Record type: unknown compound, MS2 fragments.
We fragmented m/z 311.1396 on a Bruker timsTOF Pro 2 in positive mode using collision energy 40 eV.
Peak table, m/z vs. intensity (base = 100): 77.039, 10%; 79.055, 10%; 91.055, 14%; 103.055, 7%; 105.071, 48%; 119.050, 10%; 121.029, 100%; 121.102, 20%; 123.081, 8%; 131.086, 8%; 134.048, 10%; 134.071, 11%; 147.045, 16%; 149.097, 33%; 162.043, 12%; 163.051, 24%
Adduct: [M+H]+
Formula: C18H18N2O3
Name: 2-{4-[2-(3,5-dimethylphenoxy)ethoxy]phenyl}-1,3,4-oxadiazole
Smiles: c1cc(-c2nnco2)ccc1OCCOc1cc(C)cc(C)c1
